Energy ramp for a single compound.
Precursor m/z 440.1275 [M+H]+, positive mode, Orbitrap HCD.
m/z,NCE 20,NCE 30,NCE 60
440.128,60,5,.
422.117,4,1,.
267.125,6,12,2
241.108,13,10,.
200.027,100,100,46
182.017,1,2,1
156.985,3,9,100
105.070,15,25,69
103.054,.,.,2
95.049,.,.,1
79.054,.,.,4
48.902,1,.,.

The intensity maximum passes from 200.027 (C9H8ClFNO+) at low energy to 156.985 (C7H3ClFO+) at high energy.
- Interpreted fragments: 267.125 C15H15N4O+, 241.108 C13H13N4O+, 200.027 C9H8ClFNO+, 156.985 C7H3ClFO+, 105.070 C8H9+
- Deduce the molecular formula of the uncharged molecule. C22H19ClFN5O2
- Connectivity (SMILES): Cc1cccc(Cn2cnc3c(cnn3CCNC(=O)c3c(F)cccc3Cl)c2=O)c1
